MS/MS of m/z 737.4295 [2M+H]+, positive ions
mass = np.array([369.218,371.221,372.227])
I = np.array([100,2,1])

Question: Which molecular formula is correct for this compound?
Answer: C22H28N2O3
Question: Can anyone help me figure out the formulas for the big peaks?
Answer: 369.218 C22H29N2O3+
Question: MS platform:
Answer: Bruker timsTOF Pro 2
Question: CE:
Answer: 20 eV
Question: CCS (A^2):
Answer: 289.7
